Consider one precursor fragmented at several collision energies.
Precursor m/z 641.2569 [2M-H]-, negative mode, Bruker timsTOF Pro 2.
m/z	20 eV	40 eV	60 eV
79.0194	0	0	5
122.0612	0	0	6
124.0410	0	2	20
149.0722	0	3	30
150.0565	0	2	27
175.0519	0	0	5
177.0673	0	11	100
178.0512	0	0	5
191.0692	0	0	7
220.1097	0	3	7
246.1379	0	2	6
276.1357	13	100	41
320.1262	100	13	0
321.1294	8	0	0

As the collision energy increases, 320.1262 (C15H18N3O5-) gives way to 177.0673 (C9H9N2O2-) as the dominant ion.
1. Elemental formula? C15H19N3O5
2. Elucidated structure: Cc1cc(C(=O)NC(C)c2nc(C(C)(C)C)no2)oc1C(=O)O
3. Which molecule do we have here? 5-{[1-(3-tert-butyl-1,2,4-oxadiazol-5-yl)ethyl]carbamoyl}-3-methylfuran-2-carboxylic acid
